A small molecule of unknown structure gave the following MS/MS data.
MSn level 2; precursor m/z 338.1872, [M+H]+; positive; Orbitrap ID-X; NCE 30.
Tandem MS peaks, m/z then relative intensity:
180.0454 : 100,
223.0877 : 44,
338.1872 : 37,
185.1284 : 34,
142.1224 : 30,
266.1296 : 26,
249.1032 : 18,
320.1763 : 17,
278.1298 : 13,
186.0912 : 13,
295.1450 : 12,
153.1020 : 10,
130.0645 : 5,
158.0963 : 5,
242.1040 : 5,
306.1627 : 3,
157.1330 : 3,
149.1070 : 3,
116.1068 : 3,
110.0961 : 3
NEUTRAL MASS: 337.1802
PRECURSOR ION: C17H25FN3O3+
FRAGMENTS: 266.1296 C13H17FN3O2+, 223.0877 C11H12FN2O2+, 185.1284 C9H17N2O2+, 180.0454 C9H7FNO2+, 142.1224 C8H16NO+
FORMULA: C17H24FN3O3
RDBE: 7
GROUPS: amide; alcohol; tertiary amine; benzene ring; piperazine; aryl fluoride
SMILES: CCC(CO)N1CCN(C(=O)c2cc(NC(C)=O)ccc2F)CC1
